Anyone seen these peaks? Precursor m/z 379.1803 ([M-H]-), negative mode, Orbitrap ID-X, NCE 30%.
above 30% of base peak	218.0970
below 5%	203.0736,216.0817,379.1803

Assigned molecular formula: C26H24N2O. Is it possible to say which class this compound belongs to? Quinolines and derivatives / Phenylquinolines. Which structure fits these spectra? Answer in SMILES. CCC(NC(=O)c1c(C)c(-c2ccccc2)nc2ccccc12)c1ccccc1.
